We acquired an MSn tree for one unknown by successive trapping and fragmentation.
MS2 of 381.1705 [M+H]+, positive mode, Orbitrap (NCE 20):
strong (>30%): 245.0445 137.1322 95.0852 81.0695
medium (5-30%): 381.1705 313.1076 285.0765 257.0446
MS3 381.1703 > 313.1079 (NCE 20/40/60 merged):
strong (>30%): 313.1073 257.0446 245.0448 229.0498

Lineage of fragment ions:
C23H25O5+ -(C5H8)-> C18H17O5+
{"formula": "C23H24O5", "class": "Benzopyrans / 1-benzopyrans", "np_class": "Shikimates and Phenylpropanoids / Xanthones", "smiles": "CC(C)=CCCC(C)=CCOc1ccc2oc3cc(O)cc(O)c3c(=O)c2c1", "name": "7-[(2E)-3,7-dimethylocta-2,6-dienoxy]-1,3-dihydroxyxanthen-9-one"}
